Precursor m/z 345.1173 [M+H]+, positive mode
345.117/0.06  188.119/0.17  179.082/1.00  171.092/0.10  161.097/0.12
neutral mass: 344.1096
formula: C14H15F3N4O3
smiles: CC1Cc2c(C(=O)NCc3cc(C(F)(F)F)no3)n[nH]c2C(C)O1
instrument: Bruker timsTOF Pro 2
collision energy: 20 eV
ccs: 180.6
